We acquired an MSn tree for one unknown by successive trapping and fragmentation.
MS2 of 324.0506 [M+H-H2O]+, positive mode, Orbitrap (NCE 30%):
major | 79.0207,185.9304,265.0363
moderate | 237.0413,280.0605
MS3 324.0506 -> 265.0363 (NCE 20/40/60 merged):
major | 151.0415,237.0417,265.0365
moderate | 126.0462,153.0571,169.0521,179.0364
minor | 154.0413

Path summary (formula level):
C17H10NO6+ -(C2H3O2)-> C15H7NO4+
Best-fit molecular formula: C17H11NO7
Compound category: Benzenoids > Phenanthrenes and derivatives > Aristolochic acids and derivatives
Which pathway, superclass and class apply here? Alkaloids / Tyrosine alkaloids
What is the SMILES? c12cc(C(=O)O)c3c([N+](=O)[O-])cc4c(OC)cccc4c3c1OCO2
Name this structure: Aristolochic acid
